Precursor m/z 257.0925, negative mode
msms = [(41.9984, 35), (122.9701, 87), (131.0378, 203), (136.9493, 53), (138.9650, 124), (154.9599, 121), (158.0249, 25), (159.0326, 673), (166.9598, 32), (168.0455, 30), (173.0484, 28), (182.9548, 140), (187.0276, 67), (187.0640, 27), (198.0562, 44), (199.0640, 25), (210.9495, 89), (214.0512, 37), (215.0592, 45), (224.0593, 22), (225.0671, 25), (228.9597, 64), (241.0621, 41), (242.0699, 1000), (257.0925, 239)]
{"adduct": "[M-H]-", "neutral_mass": "258.1004", "candidate_formulas": "C11H18ClF3O (-0.2 ppm), C14H14N2O3 (-2.6 ppm), C7H11FN8O2 (+3.4 ppm); 10 CHNOPSFCl formulas within 5 ppm", "formula": "C14H14N2O3", "fragments": "242.0699 C13H10N2O3-, 215.0592 C12H9NO3-, 187.0276 C10H5NO3-, 159.0326 C9H5NO2-, 131.0378 C8H5NO-", "diagnostic_ions": "41.9984 = cyanate", "smiles": "COc1ccc2[nH]c(=O)c(C(=O)NC3CC3)cc2c1", "instrument": "Orbitrap ID-X, MSn scans merged into one pseudo-MS2", "collision_energy": "NCE 20/30/40/60 merged"}
